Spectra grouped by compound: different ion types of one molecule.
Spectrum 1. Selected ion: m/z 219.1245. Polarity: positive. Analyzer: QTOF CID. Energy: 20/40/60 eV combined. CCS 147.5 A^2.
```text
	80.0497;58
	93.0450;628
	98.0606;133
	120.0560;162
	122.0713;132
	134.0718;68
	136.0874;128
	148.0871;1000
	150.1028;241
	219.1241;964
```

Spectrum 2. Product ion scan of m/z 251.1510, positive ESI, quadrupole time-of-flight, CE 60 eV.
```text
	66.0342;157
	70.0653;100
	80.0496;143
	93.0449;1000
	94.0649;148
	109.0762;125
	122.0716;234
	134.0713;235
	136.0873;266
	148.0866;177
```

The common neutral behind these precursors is 250.1434 from 219.1245 as [M+H-CH3OH]+; 250.1437 from 251.1510 as [M+H]+.
FORMULA	C12H18N4O2
FRAGMENTS	from the [M+H]+ precursor, 148.0866 C8H10N3+; 136.0873 C7H10N3+; 134.0713 C7H8N3+; 122.0716 C6H8N3+; 93.0449 C5H5N2+
SMILES	COCCN1CCN(c2nccc(C)n2)CC1=O
